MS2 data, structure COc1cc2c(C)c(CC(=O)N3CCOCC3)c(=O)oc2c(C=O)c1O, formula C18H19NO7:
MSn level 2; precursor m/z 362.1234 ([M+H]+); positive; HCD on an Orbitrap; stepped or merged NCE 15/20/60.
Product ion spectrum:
+ 0-5%:
88.0756, 204.0419, 217.0499, 362.1246
++ 5-30%:
176.0469, 191.0340, 235.0602
+++ 30-100%:
219.0653, 247.0605, 275.0558
